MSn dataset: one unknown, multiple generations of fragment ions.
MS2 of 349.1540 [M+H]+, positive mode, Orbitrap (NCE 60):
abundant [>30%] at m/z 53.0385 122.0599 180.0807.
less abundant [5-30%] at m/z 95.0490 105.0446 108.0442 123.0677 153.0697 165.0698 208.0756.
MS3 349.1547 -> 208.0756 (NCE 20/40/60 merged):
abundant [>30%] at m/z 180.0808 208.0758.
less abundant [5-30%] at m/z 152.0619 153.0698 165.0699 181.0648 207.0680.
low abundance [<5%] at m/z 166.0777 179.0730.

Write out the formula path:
C21H21N2O3+ -(C7H11NO2)-> C14H10NO+
{"formula": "C21H20N2O3", "smiles": "o1c(C)ccc1C(C)=NNC(=O)C(O)(c1ccccc1)c1ccccc1"}
